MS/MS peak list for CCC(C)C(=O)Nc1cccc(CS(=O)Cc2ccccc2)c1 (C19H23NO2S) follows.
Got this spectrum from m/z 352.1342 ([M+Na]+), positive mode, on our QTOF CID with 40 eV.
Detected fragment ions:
abundant [above 30% of base peak]	213.113 [C12H16NNaO+]
less abundant [5-30%]	261.077, 261.081
low abundance [below 5%]	176.076, 262.088
CCS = 181.9
